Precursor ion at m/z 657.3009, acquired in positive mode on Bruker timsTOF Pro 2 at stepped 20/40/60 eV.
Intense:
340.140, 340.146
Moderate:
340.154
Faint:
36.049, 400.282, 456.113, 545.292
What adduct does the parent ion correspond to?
[2M+Na]+
Molecular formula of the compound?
C17H23N3OS
Determine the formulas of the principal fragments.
340.146 C17H23N3NaOS+
